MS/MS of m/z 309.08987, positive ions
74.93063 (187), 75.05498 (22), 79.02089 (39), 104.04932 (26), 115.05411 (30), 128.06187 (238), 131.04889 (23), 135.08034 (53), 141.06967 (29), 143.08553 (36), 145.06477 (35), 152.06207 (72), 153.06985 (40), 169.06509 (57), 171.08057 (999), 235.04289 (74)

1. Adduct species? [M+H]+
2. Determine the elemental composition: C14H16N2O4S
3. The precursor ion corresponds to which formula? C14H17N2O4S+
4. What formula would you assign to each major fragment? 235.04289 C12H11O3S+; 171.08057 C12H11O+; 169.06509 C12H9O+; 153.06985 C12H9+; 152.06207 C12H8+; 143.08553 C11H11+; 128.06187 C10H8+; 79.02089 C2H7OS+
5. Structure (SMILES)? CN1C(=O)NC2c3ccccc3OC13CCCS(=O)(=O)C23
6. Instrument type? Orbitrap ID-X
7. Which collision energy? NCE 60%
